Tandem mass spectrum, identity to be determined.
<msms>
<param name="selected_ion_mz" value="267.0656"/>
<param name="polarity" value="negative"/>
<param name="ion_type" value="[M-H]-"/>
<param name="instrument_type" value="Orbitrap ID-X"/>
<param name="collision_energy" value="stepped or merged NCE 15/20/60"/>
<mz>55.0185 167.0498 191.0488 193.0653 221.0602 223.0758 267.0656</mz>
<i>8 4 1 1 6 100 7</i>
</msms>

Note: [M-H]- assumed; M = 267.0656 + 1.0073 = 268.0729 Da.
5 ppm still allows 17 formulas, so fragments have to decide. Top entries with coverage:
C8H13F5O4 -2.0 ppm, 89%
C16H12O4 -2.5 ppm, 99%
C7H14FN4O4P -3.0 ppm, 99%
C8H14ClFN4O3 -3.6 ppm, 99%
Tie-break: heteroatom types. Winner C16H12O4 (-2.5 ppm, RDBE 11); runner-up C7H14FN4O4P needs more element kinds.
Annotated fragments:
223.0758 C15H11O2-, loss of carbon dioxide (CO2)
221.0602 C15H9O2-, loss of formic acid (or H2O + CO) (CH2O2)
167.0498 C12H7O-, loss of C4H4O3
55.0185 C3H3O-, loss of C13H8O3
For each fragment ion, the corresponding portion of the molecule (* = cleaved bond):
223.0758 *CCC(=O)c1ccc2oc3ccccc3c2c1
221.0602 *CCC(=O)c1ccc2oc3ccccc3c2c1
167.0498 *c1ccc2oc3ccccc3c2c1
What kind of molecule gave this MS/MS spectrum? Benzofurans / Dibenzofurans
Name: Furobufen; Formula: C16H12O4; SMILES: O=C(O)CCC(=O)c1ccc2oc3ccccc3c2c1
